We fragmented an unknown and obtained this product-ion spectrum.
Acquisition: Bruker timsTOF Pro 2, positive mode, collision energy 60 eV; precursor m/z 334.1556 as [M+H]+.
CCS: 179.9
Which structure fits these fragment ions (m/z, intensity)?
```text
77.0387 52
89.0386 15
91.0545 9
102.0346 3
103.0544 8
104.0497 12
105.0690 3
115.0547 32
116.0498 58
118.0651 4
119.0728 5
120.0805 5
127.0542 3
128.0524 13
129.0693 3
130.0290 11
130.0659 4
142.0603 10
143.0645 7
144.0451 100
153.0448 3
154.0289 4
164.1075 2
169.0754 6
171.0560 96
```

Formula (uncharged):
C20H19N3O2
Common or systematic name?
2-phenyl-4-(3-phenyl-1H-pyrazole-4-carbonyl)morpholine
Structure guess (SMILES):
O=C(c1c[nH]nc1-c1ccccc1)N1CCOC(c2ccccc2)C1
